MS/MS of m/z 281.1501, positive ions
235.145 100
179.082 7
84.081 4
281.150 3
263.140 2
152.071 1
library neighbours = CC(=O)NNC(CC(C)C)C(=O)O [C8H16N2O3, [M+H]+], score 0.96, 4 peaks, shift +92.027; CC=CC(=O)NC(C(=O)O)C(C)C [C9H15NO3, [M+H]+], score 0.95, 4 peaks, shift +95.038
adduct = [M+H]+
formula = C14H20N2O4
diagnostic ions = 84.081 = tetrahydropyridinium (piperidine type)
rdbe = 6
groups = carboxylic acid, amide, piperidine
smiles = CCC(C)c1cc(C(=O)N2CCCCC2C(=O)O)on1
instrument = Bruker timsTOF Pro 2
collision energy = 20 eV
ccs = 168.2
